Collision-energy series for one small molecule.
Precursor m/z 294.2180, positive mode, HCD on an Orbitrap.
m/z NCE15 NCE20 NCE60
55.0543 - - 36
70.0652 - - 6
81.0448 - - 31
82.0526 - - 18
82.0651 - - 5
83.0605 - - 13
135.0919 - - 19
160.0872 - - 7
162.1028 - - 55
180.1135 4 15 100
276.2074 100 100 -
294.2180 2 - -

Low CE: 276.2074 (C16H26N3O+) most intense. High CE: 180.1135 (C9H14N3O+) most intense.
{"adduct": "[M+H]+", "fragments": "276.2074 C16H26N3O+; 180.1135 C9H14N3O+; 162.1028 C9H12N3+; 135.0919 C8H11N2+; 83.0605 C4H7N2+; 82.0526 C4H6N2+; 81.0448 C4H5N2+; 55.0543 C4H7+", "formula": "C16H27N3O2", "class": "Organic acids and derivatives > Carboxylic acids and derivatives > Amino acids, peptides, and analogues", "smiles": "CC1CCC(n2cnc(CC(CCCN)C(=O)O)c2)CC1"}
